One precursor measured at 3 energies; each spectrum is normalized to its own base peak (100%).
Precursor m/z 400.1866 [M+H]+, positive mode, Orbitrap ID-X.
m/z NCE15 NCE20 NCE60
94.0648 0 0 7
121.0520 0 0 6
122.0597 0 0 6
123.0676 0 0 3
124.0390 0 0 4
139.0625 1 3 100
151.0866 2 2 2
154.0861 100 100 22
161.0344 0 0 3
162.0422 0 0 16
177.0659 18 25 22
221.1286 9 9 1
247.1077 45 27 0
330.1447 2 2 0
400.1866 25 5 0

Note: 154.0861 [C8H12NO2+] is the top peak at low CE, replaced by 139.0625 [C7H9NO2+] once the energy is high.
{"fragments": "247.1077 C13H15N2O3+, 177.0659 C9H9N2O2+, 162.0422 C8H6N2O2+, 154.0861 C8H12NO2+, 139.0625 C7H9NO2+", "formula": "C21H25N3O5", "smiles": "COc1cccc(NC(=O)Nc2ccc3c(c2)N(C)C(=O)C(C)(C)CO3)c1OC"}
